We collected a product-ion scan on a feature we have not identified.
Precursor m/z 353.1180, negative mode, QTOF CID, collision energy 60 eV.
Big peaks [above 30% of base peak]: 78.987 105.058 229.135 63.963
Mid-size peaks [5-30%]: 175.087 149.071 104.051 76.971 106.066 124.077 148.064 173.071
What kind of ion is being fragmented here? [M-H]-. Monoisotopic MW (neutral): 354.1249. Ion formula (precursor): C16H21N2O5S-. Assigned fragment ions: 229.135 C14H17N2O-, 105.058 C7H7N-, 78.987 CH3O2S-. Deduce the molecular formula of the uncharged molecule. C16H22N2O5S. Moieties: carboxylic acid, amide, aniline nitrogen, sulfonamide, benzene ring. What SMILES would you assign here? Cc1ccc(C(=O)NC2CCC(C(=O)O)CC2)cc1NS(C)(=O)=O.
